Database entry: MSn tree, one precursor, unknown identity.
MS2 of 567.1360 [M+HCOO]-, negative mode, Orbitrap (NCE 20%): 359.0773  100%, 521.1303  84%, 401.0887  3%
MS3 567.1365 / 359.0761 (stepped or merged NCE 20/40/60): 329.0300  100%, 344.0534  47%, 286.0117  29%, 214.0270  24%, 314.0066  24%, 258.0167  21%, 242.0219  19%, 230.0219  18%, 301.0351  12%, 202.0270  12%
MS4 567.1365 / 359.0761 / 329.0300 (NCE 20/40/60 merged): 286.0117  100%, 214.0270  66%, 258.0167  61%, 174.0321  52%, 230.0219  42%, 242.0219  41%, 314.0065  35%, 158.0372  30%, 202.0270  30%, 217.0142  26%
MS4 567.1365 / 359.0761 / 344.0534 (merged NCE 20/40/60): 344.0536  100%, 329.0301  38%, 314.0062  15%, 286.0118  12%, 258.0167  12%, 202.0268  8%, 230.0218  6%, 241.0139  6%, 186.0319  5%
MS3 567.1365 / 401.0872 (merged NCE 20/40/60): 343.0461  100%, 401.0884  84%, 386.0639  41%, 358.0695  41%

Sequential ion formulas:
C25H27O15-, minus C7H12O7 gives C18H15O8-, minus C2H6 gives C16H9O8-
C25H27O15-, minus C7H12O7 gives C18H15O8-, minus CH3 gives C17H12O8-
C25H27O15-, minus C5H10O6 gives C20H17O9-
1. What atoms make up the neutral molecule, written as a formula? C24H26O13
2. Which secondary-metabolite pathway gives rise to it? Shikimates and Phenylpropanoids; Isoflavonoids; Isoflavones
3. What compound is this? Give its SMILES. COc1cc(-c2coc3cc(OC4OC(CO)C(O)C(O)C4O)c(OC)c(O)c3c2=O)cc(O)c1OC
4. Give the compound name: Iridin
